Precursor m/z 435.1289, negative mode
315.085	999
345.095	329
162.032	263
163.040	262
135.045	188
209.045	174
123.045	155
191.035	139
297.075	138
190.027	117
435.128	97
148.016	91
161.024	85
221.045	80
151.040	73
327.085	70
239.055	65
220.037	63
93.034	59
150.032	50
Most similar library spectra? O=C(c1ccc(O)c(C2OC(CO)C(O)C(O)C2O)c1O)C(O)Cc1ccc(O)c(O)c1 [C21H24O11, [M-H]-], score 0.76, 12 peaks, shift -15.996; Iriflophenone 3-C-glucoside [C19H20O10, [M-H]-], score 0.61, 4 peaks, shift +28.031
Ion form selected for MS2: [M-H]-
Formula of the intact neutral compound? C21H24O10
Which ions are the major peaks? 315.085 C17H15O6-; 163.040 C9H7O3-; 162.032 C9H6O3-
Into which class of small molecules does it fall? Chalcones and dihydrochalcones
What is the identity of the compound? Coatlin A
Give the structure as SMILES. O=C(c1ccc(O)c(C2OC(CO)C(O)C(O)C2O)c1O)C(O)Cc1ccc(O)cc1
Reported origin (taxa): Pterocarpus marsupium, Crotalaria trichotoma
MS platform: Orbitrap ID-X, MSn scans merged into one pseudo-MS2
CE: stepped or merged NCE 20/30/40/60
